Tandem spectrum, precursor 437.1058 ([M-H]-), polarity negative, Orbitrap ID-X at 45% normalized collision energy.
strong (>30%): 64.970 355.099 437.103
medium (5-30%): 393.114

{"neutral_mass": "438.1129", "formula": "C19H23ClN4O4S", "precursor_ion": "C19H22ClN4O4S-", "smiles": "Cc1nn2c(c1-c1ccc(Cl)c(S(=O)(=O)NCCC(C)C)c1)NC(=O)CCC2=O"}
